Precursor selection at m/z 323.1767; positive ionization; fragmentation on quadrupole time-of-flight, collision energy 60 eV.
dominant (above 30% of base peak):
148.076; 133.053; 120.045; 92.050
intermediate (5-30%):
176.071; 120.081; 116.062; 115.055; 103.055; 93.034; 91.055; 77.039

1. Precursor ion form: [M+H]+
2. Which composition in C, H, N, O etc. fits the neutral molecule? C20H22N2O2
3. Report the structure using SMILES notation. Cc1ccccc1C1CC1NC(=O)c1ccc2c(c1)N(C)CCO2
4. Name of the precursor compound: rac-4-methyl-N-[(1R,2S)-2-(2-methylphenyl)cyclopropyl]-3,4-dihydro-2H-1,4-benzoxazine-6-carboxamide
